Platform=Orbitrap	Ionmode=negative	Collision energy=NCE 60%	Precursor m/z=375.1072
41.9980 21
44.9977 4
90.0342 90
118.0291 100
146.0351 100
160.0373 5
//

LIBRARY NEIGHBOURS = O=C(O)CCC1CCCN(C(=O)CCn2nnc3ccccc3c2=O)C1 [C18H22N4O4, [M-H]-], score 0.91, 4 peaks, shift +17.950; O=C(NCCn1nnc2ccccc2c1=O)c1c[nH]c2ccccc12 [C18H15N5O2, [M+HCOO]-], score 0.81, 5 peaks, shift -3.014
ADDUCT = [M-H]-
FORMULA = C18H15F3N4O2
SMILES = O=C(CCCn1nnc2ccccc2c1=O)Nc1ccc(C(F)(F)F)cc1
